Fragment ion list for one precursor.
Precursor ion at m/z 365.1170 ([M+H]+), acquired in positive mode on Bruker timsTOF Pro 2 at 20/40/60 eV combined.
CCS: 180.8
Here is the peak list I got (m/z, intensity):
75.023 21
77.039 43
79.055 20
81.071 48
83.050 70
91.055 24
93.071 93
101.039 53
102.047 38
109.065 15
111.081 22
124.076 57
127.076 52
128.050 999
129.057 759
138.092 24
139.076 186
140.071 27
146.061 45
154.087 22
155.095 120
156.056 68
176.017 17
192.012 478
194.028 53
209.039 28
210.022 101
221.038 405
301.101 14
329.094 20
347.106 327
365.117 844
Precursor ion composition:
C17H21N2O5S+
Annotation, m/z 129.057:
C9H7N+
Deduce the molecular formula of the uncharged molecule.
C17H20N2O5S
Anyone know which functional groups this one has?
carboxylic acid, sulfonamide, benzene ring, pyridine
Best-matching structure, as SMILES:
c1c(S(=O)(=O)NCC(CC2CCOC2)C(=O)O)ccc2ncccc12
Compound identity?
2-[(oxolan-3-yl)methyl]-3-(quinoline-6-sulfonamido)propanoic acid
